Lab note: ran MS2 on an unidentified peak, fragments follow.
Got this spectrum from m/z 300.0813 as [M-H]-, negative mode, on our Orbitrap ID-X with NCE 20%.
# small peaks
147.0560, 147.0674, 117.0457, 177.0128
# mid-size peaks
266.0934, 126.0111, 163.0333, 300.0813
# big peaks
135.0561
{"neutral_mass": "301.0885", "precursor_ion": "C15H14N3O2S-", "formula": "C15H15N3O2S", "rdbe": "10", "smiles": "COc1ccccc1NC(=S)NNC(=O)c1ccccc1", "name": "2-benzoyl-N-(2-methoxyphenyl)hydrazinecarbothioamide"}
